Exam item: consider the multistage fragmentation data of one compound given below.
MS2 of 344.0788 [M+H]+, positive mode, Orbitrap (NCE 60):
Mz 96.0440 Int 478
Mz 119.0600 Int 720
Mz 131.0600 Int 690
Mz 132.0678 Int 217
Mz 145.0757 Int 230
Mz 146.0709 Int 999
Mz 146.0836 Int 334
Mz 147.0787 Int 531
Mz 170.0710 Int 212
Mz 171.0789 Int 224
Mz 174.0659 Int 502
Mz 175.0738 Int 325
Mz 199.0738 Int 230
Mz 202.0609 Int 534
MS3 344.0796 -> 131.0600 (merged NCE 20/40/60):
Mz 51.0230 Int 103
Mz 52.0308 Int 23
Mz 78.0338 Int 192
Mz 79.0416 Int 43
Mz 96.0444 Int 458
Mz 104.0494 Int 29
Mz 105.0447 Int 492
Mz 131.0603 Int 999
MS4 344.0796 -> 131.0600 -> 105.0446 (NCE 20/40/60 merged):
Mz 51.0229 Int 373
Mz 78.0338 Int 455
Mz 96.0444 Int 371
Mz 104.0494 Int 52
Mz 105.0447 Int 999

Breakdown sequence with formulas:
C17H15ClN3O3+ -(C9H8ClNO3)-> C8H7N2+ -(C2H2)-> C6H5N2+
Write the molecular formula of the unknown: C17H14ClN3O3
2D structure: Cc1nc2ccccn2c(=O)c1NC(=O)COc1ccc(Cl)cc1
